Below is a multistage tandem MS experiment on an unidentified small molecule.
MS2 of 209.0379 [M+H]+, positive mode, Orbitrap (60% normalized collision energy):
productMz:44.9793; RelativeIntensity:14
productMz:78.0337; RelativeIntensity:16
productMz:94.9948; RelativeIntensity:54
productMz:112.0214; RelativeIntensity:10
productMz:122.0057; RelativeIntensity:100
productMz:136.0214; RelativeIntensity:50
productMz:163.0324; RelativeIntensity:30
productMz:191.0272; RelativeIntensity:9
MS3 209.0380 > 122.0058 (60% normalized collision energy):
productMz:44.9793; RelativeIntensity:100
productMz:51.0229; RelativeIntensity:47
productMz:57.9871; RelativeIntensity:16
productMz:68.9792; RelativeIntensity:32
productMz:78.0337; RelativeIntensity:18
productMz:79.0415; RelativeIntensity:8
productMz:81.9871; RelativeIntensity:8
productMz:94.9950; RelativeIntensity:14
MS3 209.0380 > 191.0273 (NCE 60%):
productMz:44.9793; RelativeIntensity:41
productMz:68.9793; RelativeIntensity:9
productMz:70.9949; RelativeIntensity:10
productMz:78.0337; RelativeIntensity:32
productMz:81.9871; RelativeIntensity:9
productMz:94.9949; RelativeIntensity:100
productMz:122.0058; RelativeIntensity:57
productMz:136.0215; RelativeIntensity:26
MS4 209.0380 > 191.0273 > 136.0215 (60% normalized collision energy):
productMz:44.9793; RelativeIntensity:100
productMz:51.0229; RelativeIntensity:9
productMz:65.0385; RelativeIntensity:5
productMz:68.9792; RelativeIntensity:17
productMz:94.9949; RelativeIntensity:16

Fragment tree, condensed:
C9H9N2O2S+ -(H2O)-> C9H7N2OS+ -(C2HNO)-> C7H6NS+
Formula: C9H8N2O2S
Smiles: Cc1nc(-c2c[nH]c(C(=O)O)c2)cs1
